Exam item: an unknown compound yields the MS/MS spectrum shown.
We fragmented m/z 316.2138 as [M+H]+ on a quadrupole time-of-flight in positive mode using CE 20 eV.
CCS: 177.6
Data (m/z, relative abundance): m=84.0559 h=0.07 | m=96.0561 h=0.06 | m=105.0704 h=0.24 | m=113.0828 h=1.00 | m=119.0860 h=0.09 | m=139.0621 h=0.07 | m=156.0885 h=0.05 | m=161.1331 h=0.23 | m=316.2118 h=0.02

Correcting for [M+H]+, the parent compound comes out at 316.2138 - 1.0073 = 315.2065 Da.
Formula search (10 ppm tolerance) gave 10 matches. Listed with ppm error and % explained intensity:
C14H26FN5O2 -1.7 ppm, 100%
C17H25N5O +1.9 ppm, 100%
C14H29N5OS -8.7 ppm, 100%
Rather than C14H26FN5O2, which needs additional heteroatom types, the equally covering C17H25N5O is selected (+1.9 ppm, RDBE 8).
Peak-by-peak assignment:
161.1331 C12H17+, loss of C5H9N5O
156.0885 C5H10N5O+, loss of C12H16
139.0621 C5H7N4O+, loss of C12H19N
113.0828 C4H9N4+, loss of C13H17NO
105.0704 C8H9+, loss of C9H17N5O
96.0561 C4H6N3+, loss of C13H20N2O
84.0559 C3H6N3+, loss of C14H20N2O
Annotated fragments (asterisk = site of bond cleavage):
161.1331 *C(c1ccccc1C)C(C)(C)C
156.0885 *NC(=O)NCc1ncnn1C
139.0621 *C(=O)NCc1ncnn1C
113.0828 *NCc1ncnn1C
All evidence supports C17H25N5O with the connectivity Cc1ccccc1C(NC(=O)NCc1ncnn1C)C(C)(C)C.
